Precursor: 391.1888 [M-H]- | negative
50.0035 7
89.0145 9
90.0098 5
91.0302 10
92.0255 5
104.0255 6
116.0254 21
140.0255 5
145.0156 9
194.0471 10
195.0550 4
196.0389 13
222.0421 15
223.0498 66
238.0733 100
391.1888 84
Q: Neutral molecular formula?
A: C21H24N6O2
Q: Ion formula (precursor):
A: C21H23N6O2-
Q: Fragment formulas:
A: 238.0733 C12H8N5O-; 223.0498 C11H5N5O-; 222.0421 C11H4N5O-; 194.0471 C10H4N5-; 50.0035 C3N-
Q: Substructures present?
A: methoxy, urea, pyridine, pyrrolidine, imidazole, pyrazole
Q: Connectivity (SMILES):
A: COC1C2CC3CN(C(=O)Nc4c(-c5cnn(C)c5)nc5ccccn45)C1C3C2
Q: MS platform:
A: Orbitrap ID-X, MSn scans merged into one pseudo-MS2
Q: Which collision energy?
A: stepped or merged NCE 20/40/60
